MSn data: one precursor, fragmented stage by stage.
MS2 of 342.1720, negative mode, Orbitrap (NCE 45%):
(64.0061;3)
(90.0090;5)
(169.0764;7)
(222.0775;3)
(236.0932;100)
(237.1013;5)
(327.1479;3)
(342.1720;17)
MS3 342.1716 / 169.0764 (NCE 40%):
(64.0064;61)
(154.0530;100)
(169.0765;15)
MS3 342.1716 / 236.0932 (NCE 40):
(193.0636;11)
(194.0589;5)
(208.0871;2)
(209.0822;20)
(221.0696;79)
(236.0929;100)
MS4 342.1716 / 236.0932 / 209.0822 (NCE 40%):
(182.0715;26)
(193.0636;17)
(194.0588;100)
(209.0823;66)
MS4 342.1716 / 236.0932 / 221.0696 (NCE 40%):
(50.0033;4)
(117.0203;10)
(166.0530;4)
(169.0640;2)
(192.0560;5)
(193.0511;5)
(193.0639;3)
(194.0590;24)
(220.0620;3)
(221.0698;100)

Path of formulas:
C21H20N5-, minus C8H10 gives C13H10N5-, minus CHN gives C12H9N4-
C21H20N5-, minus C8H10 gives C13H10N5-, minus CH3 gives C12H7N5-
Adduct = [M-H]-
Formula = C21H21N5
Smiles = C(C)c1ccc(Nc2ncnc3c2cnn3Cc2ccc(C)cc2)cc1
